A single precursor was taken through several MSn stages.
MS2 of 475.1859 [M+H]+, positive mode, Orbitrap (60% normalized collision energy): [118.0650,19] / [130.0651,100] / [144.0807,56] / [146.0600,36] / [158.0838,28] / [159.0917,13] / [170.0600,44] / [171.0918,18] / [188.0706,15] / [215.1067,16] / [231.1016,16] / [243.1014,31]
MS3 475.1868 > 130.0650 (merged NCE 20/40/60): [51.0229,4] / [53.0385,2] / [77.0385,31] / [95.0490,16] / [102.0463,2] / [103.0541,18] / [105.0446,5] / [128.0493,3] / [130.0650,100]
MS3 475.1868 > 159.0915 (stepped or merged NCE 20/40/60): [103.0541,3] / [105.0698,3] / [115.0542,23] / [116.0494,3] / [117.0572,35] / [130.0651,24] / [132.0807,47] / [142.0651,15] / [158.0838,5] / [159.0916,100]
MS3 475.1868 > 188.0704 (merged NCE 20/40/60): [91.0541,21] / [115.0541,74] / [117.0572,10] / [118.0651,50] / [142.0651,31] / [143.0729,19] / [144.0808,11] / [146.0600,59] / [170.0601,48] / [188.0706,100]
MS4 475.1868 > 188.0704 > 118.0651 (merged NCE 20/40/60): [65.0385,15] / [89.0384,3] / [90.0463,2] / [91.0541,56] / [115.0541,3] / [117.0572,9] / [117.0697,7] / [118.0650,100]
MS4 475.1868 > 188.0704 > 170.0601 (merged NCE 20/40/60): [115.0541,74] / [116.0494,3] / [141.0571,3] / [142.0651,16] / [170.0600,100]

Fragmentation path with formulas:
C27H27N2O6+ -(C18H19NO6)-> C9H8N+
C27H27N2O6+ -(C17H16O6)-> C10H11N2+
C27H27N2O6+ -(C16H17NO4)-> C11H10NO2+ -(C3H2O2)-> C8H8N+
C27H27N2O6+ -(C16H17NO4)-> C11H10NO2+ -(H2O)-> C11H8NO+
Q: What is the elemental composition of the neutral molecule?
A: C27H26N2O6
Q: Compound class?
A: Carboxylic acids and derivatives
Q: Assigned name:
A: EiM07-17269
Q: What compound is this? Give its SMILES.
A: Cc1cc(OCC(=O)NC(Cc2c[nH]c3ccccc23)C(=O)O)c2c3c(c(=O)oc2c1)CCCC3
